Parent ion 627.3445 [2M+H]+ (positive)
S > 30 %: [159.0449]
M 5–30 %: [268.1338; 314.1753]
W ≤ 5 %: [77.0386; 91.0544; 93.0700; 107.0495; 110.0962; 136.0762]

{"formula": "C19H23NO3", "smiles": "CCOC1CC2(CCN(C(=O)c3c(C)oc4ccccc34)C2)C1", "name": "2-ethoxy-6-(2-methyl-1-benzofuran-3-carbonyl)-6-azaspiro[3.4]octane", "instrument": "Bruker timsTOF Pro 2", "collision_energy": "60 eV", "ccs": "255.4"}
